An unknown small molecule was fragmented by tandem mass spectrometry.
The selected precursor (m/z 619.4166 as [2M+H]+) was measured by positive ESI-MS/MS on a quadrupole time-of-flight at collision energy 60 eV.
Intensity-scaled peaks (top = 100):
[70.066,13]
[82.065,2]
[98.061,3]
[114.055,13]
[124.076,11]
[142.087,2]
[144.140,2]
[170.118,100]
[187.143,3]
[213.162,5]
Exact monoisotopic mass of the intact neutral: 309.2052
Identify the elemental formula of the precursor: C32H55N6O6+
Fragmentation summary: 213.162 C11H21N2O2+, 170.118 C9H16NO2+, 124.076 C7H10NO+, 114.055 C5H8NO2+, 70.066 C4H8N+
Ion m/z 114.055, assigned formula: C5H8NO2+
Which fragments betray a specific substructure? 70.066 = pyrrolinium (proline/pyrrolidine immonium)
What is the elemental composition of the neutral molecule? C16H27N3O3
Unsaturation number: 5
Which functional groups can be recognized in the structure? urea, pyrrolidine
Compound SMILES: CC(C)COC1CCN(C(=O)NC(C)c2c(C)noc2C)C1
